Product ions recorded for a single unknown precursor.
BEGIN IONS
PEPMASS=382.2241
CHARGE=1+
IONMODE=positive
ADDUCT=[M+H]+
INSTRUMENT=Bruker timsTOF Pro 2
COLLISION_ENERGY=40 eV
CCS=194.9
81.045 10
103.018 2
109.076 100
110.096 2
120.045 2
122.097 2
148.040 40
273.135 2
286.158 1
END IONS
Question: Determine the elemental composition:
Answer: C21H27N5O2
Question: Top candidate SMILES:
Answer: CCn1ccnc1CN(C(=O)c1ccc(C(N)=O)cc1)C1CC12CCNCC2
